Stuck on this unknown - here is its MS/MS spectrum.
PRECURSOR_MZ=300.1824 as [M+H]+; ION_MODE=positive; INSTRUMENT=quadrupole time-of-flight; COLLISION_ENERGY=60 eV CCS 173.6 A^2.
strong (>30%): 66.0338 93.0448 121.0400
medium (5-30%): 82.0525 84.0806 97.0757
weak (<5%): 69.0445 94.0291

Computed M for [M+H]+: 300.1824 - 1.0073 = 299.1751
Got 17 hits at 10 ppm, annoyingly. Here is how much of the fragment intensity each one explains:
C16H21N5O +1.7 ppm, 100%
C13H22FN5O2 -2.1 ppm, 100%
C14H26N3O2P -3.8 ppm, 100%
Candidate C16H21N5O preferred (+1.7 ppm, RDBE 9); candidates such as C13H22FN5O2 achieve the same coverage only with more heteroatom kinds.
Main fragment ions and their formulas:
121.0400 C6H5N2O+, loss of C10H17N3
97.0757 C5H9N2+, loss of C11H13N3O
93.0448 C5H5N2+, loss of C11H17N3O
84.0806 C5H10N+, loss of C11H12N4O; tetrahydropyridinium (piperidine type)
66.0338 C4H4N+, loss of C12H18N4O
Solution: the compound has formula C16H21N5O and SMILES CCc1nccn1C1CCCN(C(=O)c2cncnc2C)C1.
